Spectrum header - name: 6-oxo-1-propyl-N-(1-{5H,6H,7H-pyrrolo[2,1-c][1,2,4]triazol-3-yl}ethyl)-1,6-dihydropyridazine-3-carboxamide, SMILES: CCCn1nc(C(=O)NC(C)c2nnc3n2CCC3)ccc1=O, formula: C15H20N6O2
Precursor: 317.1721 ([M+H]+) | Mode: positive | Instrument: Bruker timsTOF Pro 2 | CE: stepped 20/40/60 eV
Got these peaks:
82.040:5  95.013:10  108.056:12  110.072:40  123.019:3  136.087:84  165.066:32  274.130:4  317.173:100
